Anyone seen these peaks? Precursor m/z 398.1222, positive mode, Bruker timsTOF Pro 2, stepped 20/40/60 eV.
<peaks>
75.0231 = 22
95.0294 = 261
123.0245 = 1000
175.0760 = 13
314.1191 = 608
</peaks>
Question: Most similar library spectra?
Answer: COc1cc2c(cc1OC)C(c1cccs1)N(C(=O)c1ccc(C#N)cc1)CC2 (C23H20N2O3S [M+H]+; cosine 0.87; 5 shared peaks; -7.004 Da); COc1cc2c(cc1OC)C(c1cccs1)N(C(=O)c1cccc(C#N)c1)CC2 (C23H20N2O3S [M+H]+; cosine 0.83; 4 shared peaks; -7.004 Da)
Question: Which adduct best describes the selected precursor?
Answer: [M+H]+
Question: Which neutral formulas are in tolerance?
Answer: C22H20FNO3S (+0.3 ppm), C9H25ClFN7O3S2 (+4.1 ppm), C17H18ClF2N5O2 (+8.1 ppm); 159 CHNOPSFCl formulas within 10 ppm
Question: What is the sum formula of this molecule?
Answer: C22H20FNO3S
Question: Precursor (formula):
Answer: C22H21FNO3S+
Question: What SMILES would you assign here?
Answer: C1Cc2cc(OC)c(OC)cc2C(c2cccs2)N1C(=O)c1ccc(F)cc1
